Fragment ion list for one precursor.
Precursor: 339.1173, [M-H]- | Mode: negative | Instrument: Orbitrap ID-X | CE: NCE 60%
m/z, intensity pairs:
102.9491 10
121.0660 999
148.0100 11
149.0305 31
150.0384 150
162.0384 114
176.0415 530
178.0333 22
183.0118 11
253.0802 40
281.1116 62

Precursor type [M-H]-; M(neutral) = 339.1173 + 1.0073 = 340.1246 Da.
34 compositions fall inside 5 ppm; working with C19H20N2O2S (+0.1 ppm; RDBE 11).
Explaining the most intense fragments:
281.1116 C17H17N2S-, loss of C2H2O2
253.0802 C15H13N2S-, loss of C4H6O2
176.0415 C9H8N2S-, loss of C10H11O2
162.0384 C9H8NS-, loss of C10H11NO2
150.0384 C8H8NS-, loss of C11H11NO2
149.0305 C8H7NS-, loss of C11H12NO2
121.0660 C8H9O-, loss of C11H10N2OS
Candidate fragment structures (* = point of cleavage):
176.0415 *Nc1sc2c(c1C#N)CCCC2
162.0384 *c1sc2c(c1C#N)CCCC2
150.0384 *Nc1sc2c(c1*)CCCC2
149.0305 *Nc1sc2c(c1*)CCCC2
So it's Cc1cc(C)cc(OCC(=O)Nc2sc3c(c2C#N)CCCC3)c1, which fits C19H20N2O2S.
